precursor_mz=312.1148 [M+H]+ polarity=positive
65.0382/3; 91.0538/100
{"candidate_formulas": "C19H18ClNO (-0.5 ppm), C8H16F2N7O2P (+1.3 ppm), C17H14FN3O2 (+1.7 ppm); 22 CHNOPSFCl formulas within 5 ppm", "formula": "C19H18ClNO", "fragments": "91.0538 C7H7+", "groups": "ketone, benzene ring, aryl chloride", "smiles": "O=C1C=C(NCc2ccccc2)CC(c2ccc(Cl)cc2)C1", "name": "3-(benzylamino)-5-(4-chlorophenyl)cyclohex-2-en-1-one", "instrument": "Orbitrap ID-X", "collision_energy": "NCE 60%"}
